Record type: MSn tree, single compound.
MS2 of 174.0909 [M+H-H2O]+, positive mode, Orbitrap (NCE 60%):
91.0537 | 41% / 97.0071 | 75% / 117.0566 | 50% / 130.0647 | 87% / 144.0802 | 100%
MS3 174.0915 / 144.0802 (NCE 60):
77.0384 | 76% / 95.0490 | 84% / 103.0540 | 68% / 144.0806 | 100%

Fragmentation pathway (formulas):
C11H12NO+, minus CH2O gives C10H10N+
FORMULA	C11H13NO2
SMILES	c1ccc2c(c1)N(C)CC2CC(=O)O
NAME	2-(1-methyl-2,3-dihydro-1H-indol-3-yl)acetic acid
